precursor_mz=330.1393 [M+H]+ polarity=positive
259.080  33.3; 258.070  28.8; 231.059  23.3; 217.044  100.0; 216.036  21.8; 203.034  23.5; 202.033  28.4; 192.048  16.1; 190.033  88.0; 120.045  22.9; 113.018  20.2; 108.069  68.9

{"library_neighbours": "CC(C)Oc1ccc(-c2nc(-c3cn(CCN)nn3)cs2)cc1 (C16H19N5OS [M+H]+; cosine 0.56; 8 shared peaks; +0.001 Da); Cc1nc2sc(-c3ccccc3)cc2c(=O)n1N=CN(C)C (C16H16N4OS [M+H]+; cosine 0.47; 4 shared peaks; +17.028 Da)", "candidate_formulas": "C16H19N5OS (+3.0 ppm), C13H25F2NO2S2 (+7.7 ppm), C10H24N3O7P (-9.6 ppm), C10H24ClN5O3S (+9.7 ppm); 45 CHNOPSFCl formulas within 10 ppm", "formula": "C16H19N5OS", "precursor_ion": "C16H20N5OS+", "fragments": "202.033 C11H8NOS+, 192.048 C10H10NOS+, 190.033 C10H8NOS+", "name": "2-{4-[2-(2-propoxyphenyl)-1,3-thiazol-4-yl]-1H-1,2,3-triazol-1-yl}ethan-1-amine", "smiles": "CCCOc1ccccc1-c1nc(-c2cn(CCN)nn2)cs1", "instrument": "Bruker timsTOF Pro 2", "collision_energy": "40 eV", "ccs": "176.5"}
